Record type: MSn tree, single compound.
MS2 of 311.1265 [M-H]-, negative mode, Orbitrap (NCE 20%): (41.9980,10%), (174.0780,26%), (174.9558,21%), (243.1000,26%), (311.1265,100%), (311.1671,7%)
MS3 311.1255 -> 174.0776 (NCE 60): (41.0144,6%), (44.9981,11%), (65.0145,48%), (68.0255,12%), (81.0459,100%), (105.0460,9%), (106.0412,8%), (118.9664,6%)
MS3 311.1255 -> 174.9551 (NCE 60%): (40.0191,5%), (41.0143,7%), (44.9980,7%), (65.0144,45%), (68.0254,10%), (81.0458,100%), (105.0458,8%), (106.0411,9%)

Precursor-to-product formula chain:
C15H15N6O2- -(C7H7NO2)-> C8H8N5-
FORMULA: C15H16N6O2
SMILES: Cc1nccn1-c1cc(NCCNC(=O)c2ccco2)ncn1
